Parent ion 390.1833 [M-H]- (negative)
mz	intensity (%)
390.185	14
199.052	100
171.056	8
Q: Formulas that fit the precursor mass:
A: C20H26FN3O4 (-0.4 ppm), C23H25N3O3 (+2.5 ppm), C11H25F4N9S (+4.1 ppm); 40 CHNOPSFCl formulas within 5 ppm
Q: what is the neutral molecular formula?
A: C23H25N3O3
Q: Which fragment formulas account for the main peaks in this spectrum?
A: 199.052 C11H7N2O2-; 171.056 C10H7N2O-
Q: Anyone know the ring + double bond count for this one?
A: 13
Q: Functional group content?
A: amide, benzene ring, piperidine, pyrimidine
Q: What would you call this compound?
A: 2-{3-oxo-3-[4-(phenoxymethyl)piperidin-1-yl]propyl}-3,4-dihydroquinazolin-4-one
Q: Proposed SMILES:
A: O=C(CCc1nc2ccccc2c(=O)[nH]1)N1CCC(COc2ccccc2)CC1
Q: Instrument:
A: Orbitrap ID-X
Q: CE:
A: 30% (normalized)
